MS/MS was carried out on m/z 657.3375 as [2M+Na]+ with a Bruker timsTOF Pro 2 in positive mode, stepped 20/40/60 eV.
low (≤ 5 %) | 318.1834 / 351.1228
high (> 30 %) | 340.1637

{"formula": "C17H23N3O3"}
